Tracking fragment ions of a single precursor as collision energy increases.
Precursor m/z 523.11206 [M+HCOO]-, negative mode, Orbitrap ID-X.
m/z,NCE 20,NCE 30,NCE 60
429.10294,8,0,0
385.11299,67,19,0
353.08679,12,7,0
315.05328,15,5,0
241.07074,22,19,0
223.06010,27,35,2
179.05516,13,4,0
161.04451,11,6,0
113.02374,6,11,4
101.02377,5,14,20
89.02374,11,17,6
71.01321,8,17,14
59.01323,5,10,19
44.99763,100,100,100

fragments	385.11299 C17H21O10-, 353.08679 C16H17O9-, 315.05328 C13H15O7S-, 241.07074 C11H13O6-, 223.06010 C11H11O5-, 179.05516 C6H11O6-, 161.04451 C6H9O5-, 113.02374 C5H5O3-
formula	C19H26O12S
class	Lipids and lipid-like molecules > Prenol lipids
np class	Terpenoids; Monoterpenoids; Iridoids monoterpenoids
smiles	COC(=O)C1=COC(OC2OC(CO)C(O)C(O)C2O)C2C(COC(=O)SC)=CC(O)C12
name	Paederosidic acid methyl ester
